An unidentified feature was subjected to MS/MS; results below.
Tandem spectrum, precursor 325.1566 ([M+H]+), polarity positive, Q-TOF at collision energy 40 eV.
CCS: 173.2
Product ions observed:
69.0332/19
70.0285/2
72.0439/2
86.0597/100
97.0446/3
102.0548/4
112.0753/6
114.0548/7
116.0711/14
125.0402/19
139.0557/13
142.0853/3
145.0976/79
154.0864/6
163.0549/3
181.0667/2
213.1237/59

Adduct [M+H]+ -> M = 325.1566 - 1.0073 = 324.1493 Da
Of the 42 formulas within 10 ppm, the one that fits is C16H21FN2O4 (+2.4 ppm, RDBE 7).
What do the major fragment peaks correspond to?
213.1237 C10H17N2O3+, loss of C6H5FO
145.0976 C6H13N2O2+, loss of C10H9FO2
125.0402 C7H6FO+, loss of C9H16N2O3
86.0597 C4H8NO+, loss of C12H14FNO3
69.0332 C4H5O+, loss of C12H17FN2O3
Bond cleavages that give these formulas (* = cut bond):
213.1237 *CCCC(=O)N1CCOC(C(=O)NC)C1
145.0976 *N1CCOC(C(=O)NC)C1
125.0402 *COc1ccccc1F
69.0332 *CCCC(*)=O
Spectrum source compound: CNC(=O)C1CN(C(=O)CCCOc2ccccc2F)CCO1, C16H21FN2O4.
